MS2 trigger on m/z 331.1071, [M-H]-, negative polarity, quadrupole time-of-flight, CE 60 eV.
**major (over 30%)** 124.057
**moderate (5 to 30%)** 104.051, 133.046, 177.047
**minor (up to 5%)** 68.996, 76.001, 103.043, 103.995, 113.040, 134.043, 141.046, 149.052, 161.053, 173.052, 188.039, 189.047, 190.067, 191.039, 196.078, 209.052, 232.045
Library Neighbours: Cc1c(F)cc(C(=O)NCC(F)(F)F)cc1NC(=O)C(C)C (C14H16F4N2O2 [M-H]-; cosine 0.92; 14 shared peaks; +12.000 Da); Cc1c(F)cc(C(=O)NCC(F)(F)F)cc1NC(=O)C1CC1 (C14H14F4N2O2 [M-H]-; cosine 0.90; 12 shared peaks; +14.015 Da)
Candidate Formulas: C15H16F4N2O2 (-1.2 ppm), C17H26Cl2S (+3.5 ppm), C10H14F2N8O3 (-4.0 ppm), C11H25ClN2O5S (-8.7 ppm); 70 CHNOPSFCl formulas within 10 ppm
Formula: C15H16F4N2O2
Smiles: c1(C(=O)NCC(F)(F)F)cc(F)c(C)c(NC(=O)C2CC2C)c1
